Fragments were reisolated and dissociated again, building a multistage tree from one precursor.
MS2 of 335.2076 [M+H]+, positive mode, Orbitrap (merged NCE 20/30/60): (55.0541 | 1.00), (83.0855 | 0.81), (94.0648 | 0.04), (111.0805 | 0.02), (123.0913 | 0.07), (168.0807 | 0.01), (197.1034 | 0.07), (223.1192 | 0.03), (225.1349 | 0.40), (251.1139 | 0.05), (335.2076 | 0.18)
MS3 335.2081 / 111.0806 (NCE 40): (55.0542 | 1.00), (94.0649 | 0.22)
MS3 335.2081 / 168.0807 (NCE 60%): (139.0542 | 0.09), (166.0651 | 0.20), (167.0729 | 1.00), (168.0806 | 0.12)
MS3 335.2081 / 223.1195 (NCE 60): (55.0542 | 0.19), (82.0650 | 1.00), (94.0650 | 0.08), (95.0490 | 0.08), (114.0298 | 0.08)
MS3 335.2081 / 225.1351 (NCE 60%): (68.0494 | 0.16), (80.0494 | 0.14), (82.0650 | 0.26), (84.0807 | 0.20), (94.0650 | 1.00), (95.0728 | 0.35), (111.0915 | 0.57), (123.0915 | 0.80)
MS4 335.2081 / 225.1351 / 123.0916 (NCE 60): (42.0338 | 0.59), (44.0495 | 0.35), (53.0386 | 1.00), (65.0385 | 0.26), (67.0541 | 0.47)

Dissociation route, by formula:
C17H27N4O3+, minus C10H16N4O2 gives C7H11O+
C17H27N4O3+, minus C7H12O gives C10H15N4O2+
C17H27N4O3+, minus C7H10O gives C10H17N4O2+
1. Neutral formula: C17H26N4O3
2. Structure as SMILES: C=CC(C)(CC)C(=O)N1CCC(c2nc(C(=O)OCC)n[nH]2)CC1
3. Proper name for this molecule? ethyl 3-[1-(2-ethyl-2-methylbut-3-enoyl)piperidin-4-yl]-1H-1,2,4-triazole-5-carboxylate
